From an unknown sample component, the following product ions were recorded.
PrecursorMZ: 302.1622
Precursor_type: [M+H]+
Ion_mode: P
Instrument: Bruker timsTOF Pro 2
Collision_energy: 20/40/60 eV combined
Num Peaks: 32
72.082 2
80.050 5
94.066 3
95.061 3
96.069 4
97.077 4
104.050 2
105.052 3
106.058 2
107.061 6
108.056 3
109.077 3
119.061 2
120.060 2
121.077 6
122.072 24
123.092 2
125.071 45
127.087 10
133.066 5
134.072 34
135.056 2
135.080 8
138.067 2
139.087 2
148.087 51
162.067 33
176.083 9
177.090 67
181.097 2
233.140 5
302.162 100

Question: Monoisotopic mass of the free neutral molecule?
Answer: 301.1539
Question: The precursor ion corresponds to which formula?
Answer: C15H20N5O2+
Question: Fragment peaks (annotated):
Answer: 176.083 C9H10N3O+; 162.067 C8H8N3O+; 148.087 C8H10N3+; 134.072 C7H8N3+; 127.087 C6H11N2O+; 125.071 C6H9N2O+; 122.072 C6H8N3+; 121.077 C7H9N2+
Question: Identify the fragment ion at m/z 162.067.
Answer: C8H8N3O+
Question: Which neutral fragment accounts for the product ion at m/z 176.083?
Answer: C6H10N2O
Question: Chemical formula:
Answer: C15H19N5O2
Question: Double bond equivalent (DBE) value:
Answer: 9
Question: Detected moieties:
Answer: pyrazole
Question: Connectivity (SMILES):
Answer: c1(C)c(-c2cc(COc3c(C)nn(C)c3C)on2)cnn1C
